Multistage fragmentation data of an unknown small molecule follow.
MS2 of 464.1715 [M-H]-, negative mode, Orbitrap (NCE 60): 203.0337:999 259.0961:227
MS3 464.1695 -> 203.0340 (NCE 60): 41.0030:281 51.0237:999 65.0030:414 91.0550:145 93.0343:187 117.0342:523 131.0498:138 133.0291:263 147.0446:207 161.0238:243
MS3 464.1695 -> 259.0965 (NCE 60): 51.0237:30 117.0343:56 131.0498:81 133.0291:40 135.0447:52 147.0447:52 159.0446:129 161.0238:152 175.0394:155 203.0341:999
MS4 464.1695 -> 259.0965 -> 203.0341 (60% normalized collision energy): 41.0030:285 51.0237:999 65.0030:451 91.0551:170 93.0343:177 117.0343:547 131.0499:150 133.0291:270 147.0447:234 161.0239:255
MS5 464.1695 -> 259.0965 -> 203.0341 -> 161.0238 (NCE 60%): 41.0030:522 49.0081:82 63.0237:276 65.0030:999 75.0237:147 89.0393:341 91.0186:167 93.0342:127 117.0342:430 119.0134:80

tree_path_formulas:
C26H26NO7- -(C15H19NO3)-> C11H7O4-
C26H26NO7- -(C11H11NO3)-> C15H15O4- -(C4H8)-> C11H7O4- -(C2H2O)-> C9H5O3-
Question: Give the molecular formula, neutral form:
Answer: C26H27NO7
Question: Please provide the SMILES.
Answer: Cc1cc(=O)oc2c3c(cc(OCC(=O)NC(Cc4ccccc4)C(=O)O)c12)OC(C)(C)CC3
